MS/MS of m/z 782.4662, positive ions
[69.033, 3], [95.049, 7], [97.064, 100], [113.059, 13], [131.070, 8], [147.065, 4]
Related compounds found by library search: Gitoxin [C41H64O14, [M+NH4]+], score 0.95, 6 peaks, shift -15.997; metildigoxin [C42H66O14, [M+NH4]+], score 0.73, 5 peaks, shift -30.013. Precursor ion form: [M+NH4]+. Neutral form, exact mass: 764.4347. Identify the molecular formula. C41H64O13. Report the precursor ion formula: C41H68NO13+. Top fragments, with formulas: 147.065 C6H11O4+; 131.070 C6H11O3+; 113.059 C6H9O2+; 97.064 C6H9O+; 95.049 C6H7O+. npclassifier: Terpenoids; Steroids; Cardenolides. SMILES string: CC1OC(OC2C(O)CC(OC3C(O)CC(OC4CCC5(C)C(CCC6C5CCC5(C)C(C7=CC(=O)OC7)CCC65O)C4)OC3C)OC2C)CC(O)C1O. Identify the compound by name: digitoxin. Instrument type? Orbitrap ID-X. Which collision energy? 20% (normalized).
